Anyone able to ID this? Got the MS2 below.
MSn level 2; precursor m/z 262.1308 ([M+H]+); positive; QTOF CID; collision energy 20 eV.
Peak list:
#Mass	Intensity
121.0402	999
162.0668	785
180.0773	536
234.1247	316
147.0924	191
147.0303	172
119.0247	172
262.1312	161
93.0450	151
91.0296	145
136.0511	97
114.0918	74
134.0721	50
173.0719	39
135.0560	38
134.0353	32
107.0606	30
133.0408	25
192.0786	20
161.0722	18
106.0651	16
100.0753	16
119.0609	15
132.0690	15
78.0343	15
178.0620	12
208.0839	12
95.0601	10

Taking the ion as [M+H]+, the neutral mass is 262.1308 - 1.0073 = 261.1235 Da.
Within 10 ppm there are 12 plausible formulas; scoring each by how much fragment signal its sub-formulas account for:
C7H18F3N5S +0.1 ppm, 14%
C9H16FN5O3 -0.7 ppm, 10%
C12H15N5O2 +3.6 ppm, 98%
C9H19ClF3N3 +6.0 ppm, 26%
C7H16ClN9 +6.9 ppm, 81%
Taking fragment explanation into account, C12H15N5O2 ranks highest (+3.6 ppm; RDBE 8).
Assign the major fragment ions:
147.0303 C6H3N4O+, loss of C6H13NO
114.0918 C6H12NO+, loss of C6H4N4O
Structural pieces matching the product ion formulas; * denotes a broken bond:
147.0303 *C(=O)c1cccn2nnnc12
114.0918 *N1CCOCCC1C
The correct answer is 5-methyl-4-{[1,2,3,4]tetrazolo[1,5-a]pyridine-8-carbonyl}-1,4-oxazepane, C12H15N5O2, SMILES CC1CCOCCN1C(=O)c1cccn2nnnc12.
